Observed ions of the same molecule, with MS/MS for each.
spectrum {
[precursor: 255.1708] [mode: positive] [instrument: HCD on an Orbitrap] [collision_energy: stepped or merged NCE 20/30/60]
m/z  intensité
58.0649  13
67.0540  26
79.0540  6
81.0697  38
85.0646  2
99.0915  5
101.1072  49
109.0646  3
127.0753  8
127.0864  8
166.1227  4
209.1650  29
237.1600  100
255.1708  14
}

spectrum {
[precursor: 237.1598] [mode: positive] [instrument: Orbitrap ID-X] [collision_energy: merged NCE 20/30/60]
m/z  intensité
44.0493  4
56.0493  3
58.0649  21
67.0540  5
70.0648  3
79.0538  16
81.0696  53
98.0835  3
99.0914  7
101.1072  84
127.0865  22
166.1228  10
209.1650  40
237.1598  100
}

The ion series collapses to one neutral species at 254.1635 from 255.1708 as [M+H]+, 254.1631 from 237.1598 as [M+H-H2O]+.
Formula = C13H22N2O3
Fragments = from the [M+H-H2O]+ precursor, 209.1650 C12H21N2O+, 127.0865 C6H11N2O+, 101.1072 C5H13N2+, 81.0696 C6H9+, 58.0649 C3H8N+
Smiles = O=C(O)C1(CC(=O)N2CCN(C)CC2)CCCC1
